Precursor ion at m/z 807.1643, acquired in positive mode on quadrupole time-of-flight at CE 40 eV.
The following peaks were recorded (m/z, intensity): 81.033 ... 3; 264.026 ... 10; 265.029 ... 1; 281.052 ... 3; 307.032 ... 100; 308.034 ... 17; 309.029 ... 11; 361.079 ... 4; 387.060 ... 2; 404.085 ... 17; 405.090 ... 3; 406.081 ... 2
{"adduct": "[2M+H]+", "neutral_mass": "403.0773", "formula": "C17H17N5O3S2", "groups": "amide; imide; aniline nitrogen; urea; thioether; benzene ring; furan", "smiles": "Cc1ccc(Nc2nnc(SCC(=O)NC(=O)NCc3ccco3)s2)cc1", "name": "1-[(furan-2-yl)methyl]-3-[2-({5-[(4-methylphenyl)amino]-1,3,4-thiadiazol-2-yl}sulfanyl)acetyl]urea"}
